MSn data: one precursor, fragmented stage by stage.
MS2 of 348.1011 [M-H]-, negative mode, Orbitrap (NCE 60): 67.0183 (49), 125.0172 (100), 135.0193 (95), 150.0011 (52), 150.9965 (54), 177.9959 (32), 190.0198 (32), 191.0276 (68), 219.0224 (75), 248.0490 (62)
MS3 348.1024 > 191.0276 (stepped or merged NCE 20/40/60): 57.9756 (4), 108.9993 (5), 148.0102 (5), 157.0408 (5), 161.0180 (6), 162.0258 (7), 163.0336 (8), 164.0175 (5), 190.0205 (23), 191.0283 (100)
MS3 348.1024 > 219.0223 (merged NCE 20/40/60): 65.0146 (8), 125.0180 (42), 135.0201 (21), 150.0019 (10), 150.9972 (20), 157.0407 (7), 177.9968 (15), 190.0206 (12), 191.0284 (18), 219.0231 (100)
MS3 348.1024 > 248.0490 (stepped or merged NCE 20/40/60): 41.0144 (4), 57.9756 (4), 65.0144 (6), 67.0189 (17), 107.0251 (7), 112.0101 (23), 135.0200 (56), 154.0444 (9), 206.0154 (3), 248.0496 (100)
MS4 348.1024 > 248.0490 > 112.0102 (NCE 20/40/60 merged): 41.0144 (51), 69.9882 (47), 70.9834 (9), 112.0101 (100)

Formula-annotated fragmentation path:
C16H18N3O4S- -(C7H11NO3)-> C9H7N2OS-
C16H18N3O4S- -(C6H11NO2)-> C10H7N2O2S-
C16H18N3O4S- -(C5H8O2)-> C11H10N3O2S- -(C7H6NO2)-> C4H4N2S-
formula	C16H19N3O4S
smiles	CC(C)(C)OC(=O)N1CCc2nc(NC(=O)c3ccoc3)sc2C1
